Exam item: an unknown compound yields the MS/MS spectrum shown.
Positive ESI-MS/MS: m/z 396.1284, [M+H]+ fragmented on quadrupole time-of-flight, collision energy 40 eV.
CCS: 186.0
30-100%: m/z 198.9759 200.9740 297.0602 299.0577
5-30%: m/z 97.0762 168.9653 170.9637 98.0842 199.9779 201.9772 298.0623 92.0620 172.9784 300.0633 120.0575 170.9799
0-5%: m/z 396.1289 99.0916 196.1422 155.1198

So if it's [M+H]+, the molecule itself is 396.1284 - 1.0073 = 395.1211 Da.
Elemental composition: C18H26BrN3O2, +0.7 ppm, RDBE 7.
So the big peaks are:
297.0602 C13H18BrN2O+, loss of C5H9NO
198.9759 C8H8BrO+, loss of C10H19N3O
168.9653 C7H6Br+, loss of C11H21N3O2
98.0842 C5H10N2+, loss of C13H17BrNO2
97.0762 C5H9N2+, loss of C13H18BrNO2
Pieces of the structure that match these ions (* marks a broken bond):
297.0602 *CN1CCN(Cc2cc(Br)ccc2OC)CC1
198.9759 *Cc1cc(Br)ccc1OC
168.9653 *Cc1cc(Br)ccc1*
The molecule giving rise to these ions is COc1ccc(Br)cc1CN1CCN(CC(=O)N2CCCC2)CC1 (C18H26BrN3O2).
